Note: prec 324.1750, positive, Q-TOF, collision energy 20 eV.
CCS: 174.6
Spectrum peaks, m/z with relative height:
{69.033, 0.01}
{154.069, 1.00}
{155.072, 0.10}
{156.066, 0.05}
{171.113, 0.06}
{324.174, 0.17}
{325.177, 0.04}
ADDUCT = [M+H]+
NEUTRAL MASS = 323.1667
FORMULA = C16H25N3O2S
SMILES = Cc1nc(C(C)(C)NC(=O)CCCNC(=O)C2CC2)sc1C
